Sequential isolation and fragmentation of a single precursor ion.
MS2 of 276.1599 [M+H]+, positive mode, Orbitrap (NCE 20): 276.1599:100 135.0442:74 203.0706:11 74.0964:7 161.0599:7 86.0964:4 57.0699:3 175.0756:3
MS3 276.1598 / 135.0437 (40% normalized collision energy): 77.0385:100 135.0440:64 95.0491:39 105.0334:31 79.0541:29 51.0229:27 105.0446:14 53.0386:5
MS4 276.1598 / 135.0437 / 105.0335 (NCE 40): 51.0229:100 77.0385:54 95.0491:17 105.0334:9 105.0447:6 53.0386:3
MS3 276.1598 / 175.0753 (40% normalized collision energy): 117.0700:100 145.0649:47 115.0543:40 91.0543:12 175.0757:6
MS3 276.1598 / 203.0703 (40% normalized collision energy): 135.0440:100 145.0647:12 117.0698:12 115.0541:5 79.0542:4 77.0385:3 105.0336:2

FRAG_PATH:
C16H22NO3+, minus C8H15NO gives C8H7O2+, minus CH2O gives C7H5O+
C16H22NO3+, minus C5H11NO gives C11H11O2+
C16H22NO3+, minus C4H11N gives C12H11O3+
{"formula": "C16H21NO3", "class": "Organoheterocyclic compounds / Benzodioxoles", "smiles": "CC(C)CNC(=O)C=CCCc1ccc2c(c1)OCO2", "name": "4,5-Dihydropiperlonguminine"}
